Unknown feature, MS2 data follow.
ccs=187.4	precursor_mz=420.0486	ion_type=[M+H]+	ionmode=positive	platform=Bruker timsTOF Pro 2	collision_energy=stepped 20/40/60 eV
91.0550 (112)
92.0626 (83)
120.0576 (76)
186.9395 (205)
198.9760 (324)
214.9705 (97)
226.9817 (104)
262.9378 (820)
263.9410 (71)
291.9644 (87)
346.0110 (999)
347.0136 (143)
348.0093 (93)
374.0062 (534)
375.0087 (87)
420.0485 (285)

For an [M+H]+ ion, the uncharged species has mass 420.0486 - 1.0073 = 419.0413 Da.
Elemental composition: C16H22BrNO5S, +2.7 ppm, RDBE 6.
Assigned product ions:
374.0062 C14H17BrNO4S+, loss of ethanol (C2H6O)
346.0110 C13H17BrNO3S+, loss of C3H6O2
262.9378 C8H8BrO3S+, loss of C8H15NO2
198.9760 C8H8BrO+, loss of C8H15NO4S
91.0550 C7H7+, loss of C9H16BrNO5S
Substructure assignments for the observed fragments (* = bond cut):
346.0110 *C1CCCN(S(=O)(=O)c2ccc(Br)c(OCC)c2)C1
262.9378 *S(=O)(=O)c1ccc(Br)c(OCC)c1
198.9760 *c1ccc(Br)c(OCC)c1
Identified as ethyl 1-(4-bromo-3-ethoxybenzenesulfonyl)piperidine-3-carboxylate (C16H22BrNO5S); SMILES: CCOC(=O)C1CCCN(S(=O)(=O)c2ccc(Br)c(OCC)c2)C1
